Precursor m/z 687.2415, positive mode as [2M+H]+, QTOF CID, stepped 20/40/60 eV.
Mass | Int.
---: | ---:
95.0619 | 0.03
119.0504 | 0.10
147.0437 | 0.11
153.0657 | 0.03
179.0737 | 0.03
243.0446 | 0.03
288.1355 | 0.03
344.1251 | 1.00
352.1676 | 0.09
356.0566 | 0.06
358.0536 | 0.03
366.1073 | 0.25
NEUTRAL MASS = 343.1168
PRECURSOR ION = C34H35N6O10+
FRAGMENTS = 344.1251 C17H18N3O5+, 147.0437 C9H7O2+, 119.0504 C8H7O+, 95.0619 C5H7N2+
FORMULA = C17H17N3O5
RDBE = 11
GROUPS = lactone; amide; benzene ring
SMILES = c12ccccc1C(=O)OC(C(=O)N1CC(OCc3nc(C)no3)C1)C2
